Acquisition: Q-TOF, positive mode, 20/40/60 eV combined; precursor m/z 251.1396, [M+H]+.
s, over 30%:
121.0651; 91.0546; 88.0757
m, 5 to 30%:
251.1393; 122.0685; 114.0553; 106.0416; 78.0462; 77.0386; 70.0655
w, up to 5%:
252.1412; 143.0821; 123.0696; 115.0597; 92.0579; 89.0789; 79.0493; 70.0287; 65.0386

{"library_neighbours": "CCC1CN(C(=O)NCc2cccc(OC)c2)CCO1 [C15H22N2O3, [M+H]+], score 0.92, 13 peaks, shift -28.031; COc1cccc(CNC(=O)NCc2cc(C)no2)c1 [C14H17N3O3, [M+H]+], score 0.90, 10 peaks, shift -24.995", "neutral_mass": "250.1317", "candidate_formulas": "C10H19FN2O4 (-2.2 ppm), C13H18N2O3 (+2.3 ppm), C11H15FN6 (-7.6 ppm), C13H18F4 (-8.6 ppm); 10 CHNOPSFCl formulas within 10 ppm", "formula": "C13H18N2O3", "precursor_ion": "C13H19N2O3+", "diagnostic_ions": "91.0546 = benzyl/tropylium; 77.0386 = phenyl", "name": "N-[(3-methoxyphenyl)methyl]morpholine-4-carboxamide", "smiles": "COc1cccc(CNC(=O)N2CCOCC2)c1"}
